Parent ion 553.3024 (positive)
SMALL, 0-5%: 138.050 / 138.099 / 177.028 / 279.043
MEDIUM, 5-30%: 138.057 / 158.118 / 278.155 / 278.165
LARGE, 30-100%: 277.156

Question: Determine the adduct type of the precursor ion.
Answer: [2M+H]+
Question: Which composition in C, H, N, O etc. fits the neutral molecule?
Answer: C15H20N2O3
Question: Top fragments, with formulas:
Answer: 277.156 C15H21N2O3+, 158.118 C8H16NO2+
Question: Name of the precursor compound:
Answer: 2-[N-cyclohexyl-2-(pyridin-3-yl)acetamido]acetic acid
Question: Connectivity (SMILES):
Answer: C(=O)(O)CN(C(=O)Cc1cccnc1)C1CCCCC1
Question: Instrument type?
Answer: Bruker timsTOF Pro 2
Question: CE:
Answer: 40 eV
Question: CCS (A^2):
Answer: 226.7
